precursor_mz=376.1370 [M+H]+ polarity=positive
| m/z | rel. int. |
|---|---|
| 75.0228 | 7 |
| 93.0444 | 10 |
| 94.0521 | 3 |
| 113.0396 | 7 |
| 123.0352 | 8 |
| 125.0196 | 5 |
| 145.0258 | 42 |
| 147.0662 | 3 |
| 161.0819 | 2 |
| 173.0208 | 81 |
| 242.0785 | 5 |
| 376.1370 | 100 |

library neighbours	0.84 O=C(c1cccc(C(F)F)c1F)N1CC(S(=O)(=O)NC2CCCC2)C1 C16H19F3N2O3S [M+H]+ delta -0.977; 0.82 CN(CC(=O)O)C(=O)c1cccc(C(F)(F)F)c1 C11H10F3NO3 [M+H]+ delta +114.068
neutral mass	375.1307
formula	C18H16F3N5O
name	1-{[1,2,4]TRIAZOLO[4,3-A]PYRIDIN-3-YL}-4-[4-(TRIFLUOROMETHYL)BENZOYL]PIPERAZINE
smiles	O=C(c1ccc(C(F)(F)F)cc1)N1CCN(c2nnc3ccccn23)CC1
instrument	Orbitrap ID-X, MSn scans merged into one pseudo-MS2
collision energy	merged NCE 20/40/45/60
